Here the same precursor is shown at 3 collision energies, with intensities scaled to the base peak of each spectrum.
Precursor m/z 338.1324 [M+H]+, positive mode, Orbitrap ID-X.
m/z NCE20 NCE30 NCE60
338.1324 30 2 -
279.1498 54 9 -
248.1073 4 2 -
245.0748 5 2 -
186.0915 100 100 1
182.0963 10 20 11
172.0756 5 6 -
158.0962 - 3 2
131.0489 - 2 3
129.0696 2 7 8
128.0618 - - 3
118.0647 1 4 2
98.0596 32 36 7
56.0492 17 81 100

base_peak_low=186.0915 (C12H12NO+); base_peak_high=56.0492 (C3H6N+)
Q: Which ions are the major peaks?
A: 279.1498 C18H19N2O+, 186.0915 C12H12NO+, 98.0596 C5H8NO+, 56.0492 C3H6N+
Q: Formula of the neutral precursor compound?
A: C19H19N3OS
Q: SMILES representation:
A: C1(c2ccccc2)NC(=S)N(C)C(C)=C1C(=O)Nc1ccccc1
Q: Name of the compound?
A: 1,6-dimethyl-N,4-diphenyl-2-thioxo-1,2,3,4-tetrahydropyrimidine-5-carboxamide
